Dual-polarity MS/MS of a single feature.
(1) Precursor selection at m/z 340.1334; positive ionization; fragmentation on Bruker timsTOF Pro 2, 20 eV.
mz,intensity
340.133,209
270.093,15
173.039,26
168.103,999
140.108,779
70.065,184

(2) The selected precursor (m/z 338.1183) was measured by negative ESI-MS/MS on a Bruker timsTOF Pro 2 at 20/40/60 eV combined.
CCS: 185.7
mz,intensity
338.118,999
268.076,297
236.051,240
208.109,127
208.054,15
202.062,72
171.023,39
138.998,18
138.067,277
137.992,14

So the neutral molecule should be 339.1261 from 340.1334 as [M+H]+, 339.1256 from 338.1183 as [M-H]-.
Molecular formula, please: C15H21N3O4S. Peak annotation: from the [M-H]- precursor, 268.076 C11H14N3O3S-; 236.051 C10H10N3O2S-; 171.023 C6H7N2O2S-. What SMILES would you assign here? COC(=O)Cc1csc(NC(=O)C2CCCN2C(=O)C(C)C)n1.
